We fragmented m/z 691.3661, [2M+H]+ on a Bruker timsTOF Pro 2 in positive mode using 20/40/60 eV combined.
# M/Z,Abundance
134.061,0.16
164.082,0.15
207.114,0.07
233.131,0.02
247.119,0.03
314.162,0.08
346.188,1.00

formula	C17H23N5O3
fragments	346.188 C17H24N5O3+; 164.082 C8H10N3O+; 134.061 C8H8NO+
smiles	CCc1cncc(C(=O)N2CC(OC)CC2c2n[nH]c(=O)n2CC)c1
